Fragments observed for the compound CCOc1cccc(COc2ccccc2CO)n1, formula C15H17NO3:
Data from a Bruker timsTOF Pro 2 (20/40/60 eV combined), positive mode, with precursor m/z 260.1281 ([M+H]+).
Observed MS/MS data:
| m/z | rel. int. |
|---|---|
| 77.039 | 8 |
| 80.050 | 59 |
| 81.033 | 13 |
| 91.042 | 6 |
| 91.055 | 7 |
| 93.071 | 7 |
| 108.045 | 25 |
| 109.052 | 9 |
| 136.077 | 80 |
| 196.077 | 13 |
| 214.087 | 62 |
| 242.118 | 100 |
Ion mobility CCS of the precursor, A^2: 155.6
